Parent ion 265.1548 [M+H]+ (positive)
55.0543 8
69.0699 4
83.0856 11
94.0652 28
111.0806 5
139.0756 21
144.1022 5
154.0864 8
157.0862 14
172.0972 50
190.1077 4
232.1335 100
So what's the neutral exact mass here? 264.1474
Formulas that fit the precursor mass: C14H20N2O3 (+0.5 ppm), C7H20N8OS (-2.1 ppm), C9H21ClN6O (+3.7 ppm), C11H21FN2O4 (-3.8 ppm), C8H21N6O2P (+4.4 ppm); 6 CHNOPSFCl formulas within 5 ppm
What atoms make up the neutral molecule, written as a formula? C14H20N2O3
functional_groups: amide, benzene ring
Deduced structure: O=C(CCCCCCC(=O)Nc1ccccc1)NO
Assigned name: Vorinostat
Found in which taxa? Humicola fuscoatra
Which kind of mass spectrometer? Orbitrap ID-X
Collision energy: 20% (normalized)
